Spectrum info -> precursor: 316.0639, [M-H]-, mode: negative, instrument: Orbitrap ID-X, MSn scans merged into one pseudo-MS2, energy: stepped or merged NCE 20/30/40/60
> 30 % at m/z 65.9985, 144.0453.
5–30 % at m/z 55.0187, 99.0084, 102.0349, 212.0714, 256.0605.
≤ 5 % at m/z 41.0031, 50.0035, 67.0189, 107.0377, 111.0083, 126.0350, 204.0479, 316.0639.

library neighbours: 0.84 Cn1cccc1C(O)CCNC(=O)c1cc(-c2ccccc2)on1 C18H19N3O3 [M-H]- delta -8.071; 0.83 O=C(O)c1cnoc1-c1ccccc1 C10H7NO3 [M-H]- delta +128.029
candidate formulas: C11H16ClN5O2S (-0.5 ppm), C8H19N3O6S2 (-1.1 ppm), C16H15NO4S (-3.2 ppm), C9H20NO7PS (+4.3 ppm), C14H14F3NO2S (+4.5 ppm); 30 CHNOPSFCl formulas within 5 ppm
formula: C16H15NO4S
fragments: 144.0453 C9H6NO-, 99.0084 C4H3O3-, 65.9985 C3NO-
smiles: O=C(C1=C2SCCN2C(=O)C(CC(=O)O)C1)c1ccccc1
